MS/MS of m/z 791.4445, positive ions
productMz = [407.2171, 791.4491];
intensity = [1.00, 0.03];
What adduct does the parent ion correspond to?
[2M+Na]+
Molecular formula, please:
C20H28N6O2
Which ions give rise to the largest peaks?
407.2171 C20H28N6NaO2+
Instrument:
Bruker timsTOF Pro 2
Which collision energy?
stepped 20/40/60 eV
CCS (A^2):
277.1
